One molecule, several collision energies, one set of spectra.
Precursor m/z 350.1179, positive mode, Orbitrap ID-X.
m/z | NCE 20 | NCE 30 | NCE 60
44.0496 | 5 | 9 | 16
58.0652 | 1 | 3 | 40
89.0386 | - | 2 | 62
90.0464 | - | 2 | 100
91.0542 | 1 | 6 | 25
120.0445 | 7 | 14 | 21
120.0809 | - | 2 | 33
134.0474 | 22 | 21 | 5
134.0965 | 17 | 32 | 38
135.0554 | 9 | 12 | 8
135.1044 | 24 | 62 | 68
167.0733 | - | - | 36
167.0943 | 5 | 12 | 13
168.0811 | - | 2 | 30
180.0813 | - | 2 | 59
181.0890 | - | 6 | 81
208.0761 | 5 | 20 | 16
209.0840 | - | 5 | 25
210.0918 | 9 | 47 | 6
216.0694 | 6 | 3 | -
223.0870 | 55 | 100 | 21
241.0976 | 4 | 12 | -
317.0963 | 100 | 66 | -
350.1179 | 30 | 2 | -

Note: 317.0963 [C16H17N2O3S+] is the top peak at low CE, replaced by 90.0464 [C7H6+] once the energy is high.
Question: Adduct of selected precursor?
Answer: [M+H]+
Question: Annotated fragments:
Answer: 317.0963 C16H17N2O3S+, 135.1044 C9H13N+, 135.0554 C7H7N2O+, 134.0965 C9H12N+, 134.0474 C7H6N2O+, 120.0809 C8H10N+, 120.0445 C7H6NO+, 91.0542 C7H7+
Question: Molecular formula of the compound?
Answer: C16H19N3O4S
Question: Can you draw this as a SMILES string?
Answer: CN(C)Cc1ccc(S(=O)(=O)n2ccc(C=CC(=O)NO)c2)cc1
Question: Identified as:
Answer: Resminostat
